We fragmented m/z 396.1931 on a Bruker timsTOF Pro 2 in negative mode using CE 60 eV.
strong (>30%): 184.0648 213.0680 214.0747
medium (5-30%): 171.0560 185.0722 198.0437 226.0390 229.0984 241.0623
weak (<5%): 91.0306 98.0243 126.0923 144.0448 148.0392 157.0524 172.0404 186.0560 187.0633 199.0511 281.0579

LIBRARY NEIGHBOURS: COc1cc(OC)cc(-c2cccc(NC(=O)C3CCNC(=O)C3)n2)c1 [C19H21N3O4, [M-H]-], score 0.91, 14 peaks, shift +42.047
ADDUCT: [M-H]-
FORMULA: C22H27N3O4
SMILES: COc1cc(OC)cc(-c2cccc(NC(=O)C3CC(=O)N(C(C)(C)C)C3)n2)c1
